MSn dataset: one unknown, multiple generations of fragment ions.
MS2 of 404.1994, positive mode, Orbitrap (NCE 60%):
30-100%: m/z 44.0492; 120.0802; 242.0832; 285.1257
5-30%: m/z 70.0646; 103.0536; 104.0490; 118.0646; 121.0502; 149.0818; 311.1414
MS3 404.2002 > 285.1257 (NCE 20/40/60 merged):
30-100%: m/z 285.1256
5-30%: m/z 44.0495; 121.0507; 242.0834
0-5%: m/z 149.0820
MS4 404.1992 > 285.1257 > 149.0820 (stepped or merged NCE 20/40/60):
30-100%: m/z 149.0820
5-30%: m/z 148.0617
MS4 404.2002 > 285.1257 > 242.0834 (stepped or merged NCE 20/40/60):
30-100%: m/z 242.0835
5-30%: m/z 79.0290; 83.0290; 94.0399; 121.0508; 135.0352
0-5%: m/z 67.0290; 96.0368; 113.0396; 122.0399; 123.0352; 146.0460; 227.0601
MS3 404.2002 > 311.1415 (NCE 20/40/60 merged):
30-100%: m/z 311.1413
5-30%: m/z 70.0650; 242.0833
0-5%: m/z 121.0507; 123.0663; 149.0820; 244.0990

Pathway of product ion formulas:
C22H23FN7+ -(C8H9N)-> C14H14FN6+ -(C2H5N)-> C12H9FN5+
C22H23FN7+ -(C6H7N)-> C16H16FN6+
- Ion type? [M+H]+
- Give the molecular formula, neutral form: C22H22FN7
- Resolved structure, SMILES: Cn1ncc2c(N3CCN(c4ccccc4)CC3)nc(Nc3cccc(F)c3)nc21
